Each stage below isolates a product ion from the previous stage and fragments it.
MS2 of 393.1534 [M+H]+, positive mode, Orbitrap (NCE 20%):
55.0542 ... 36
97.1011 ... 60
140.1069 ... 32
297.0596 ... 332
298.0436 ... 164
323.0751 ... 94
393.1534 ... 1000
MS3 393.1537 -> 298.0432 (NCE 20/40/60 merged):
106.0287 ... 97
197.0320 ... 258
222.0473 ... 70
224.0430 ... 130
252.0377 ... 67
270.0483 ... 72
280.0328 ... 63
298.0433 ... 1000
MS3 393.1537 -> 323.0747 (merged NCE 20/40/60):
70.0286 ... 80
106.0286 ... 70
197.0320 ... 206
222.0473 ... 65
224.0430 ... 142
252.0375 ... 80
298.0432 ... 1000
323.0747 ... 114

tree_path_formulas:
C19H20F3N4O2+ -(C4H14FN)-> C15H6F2N3O2+
C19H20F3N4O2+ -(C5H10)-> C14H10F3N4O2+
Question: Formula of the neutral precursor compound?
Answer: C19H19F3N4O2
Question: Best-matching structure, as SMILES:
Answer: CC1CCCC(C)N1C(=O)c1cc2nc(-c3ccco3)cc(C(F)(F)F)n2n1
